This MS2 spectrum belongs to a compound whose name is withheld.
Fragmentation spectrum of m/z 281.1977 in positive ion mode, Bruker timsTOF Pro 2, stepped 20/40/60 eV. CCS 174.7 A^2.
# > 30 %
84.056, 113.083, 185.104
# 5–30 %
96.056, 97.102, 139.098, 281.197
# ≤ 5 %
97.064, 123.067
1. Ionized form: [M+H]+
2. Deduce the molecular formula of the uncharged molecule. C14H24N4O2
3. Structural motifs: amide
4. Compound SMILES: CC(OC1CCCCCC1)C(=O)NCc1nncn1C
